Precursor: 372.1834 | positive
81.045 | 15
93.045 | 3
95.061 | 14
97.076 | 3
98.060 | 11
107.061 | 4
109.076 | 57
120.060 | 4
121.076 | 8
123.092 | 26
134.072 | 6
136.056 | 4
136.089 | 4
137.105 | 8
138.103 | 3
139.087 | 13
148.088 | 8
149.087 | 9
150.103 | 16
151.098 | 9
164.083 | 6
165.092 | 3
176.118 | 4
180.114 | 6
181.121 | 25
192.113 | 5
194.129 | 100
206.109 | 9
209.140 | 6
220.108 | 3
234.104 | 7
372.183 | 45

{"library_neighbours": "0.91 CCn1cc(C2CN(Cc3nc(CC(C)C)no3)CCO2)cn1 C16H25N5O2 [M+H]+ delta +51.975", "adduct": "[M+H]+", "formula": "C19H22FN5O2", "precursor_ion": "C19H23FN5O2+", "groups": "tertiary amine; benzene ring; morpholine; pyrazole; aryl fluoride", "smiles": "C1COC(c2cnn(CC)c2)CN1Cc1nc(-c2ccc(F)c(C)c2)no1", "instrument": "Bruker timsTOF Pro 2", "collision_energy": "stepped 20/40/60 eV", "ccs": "189.8"}
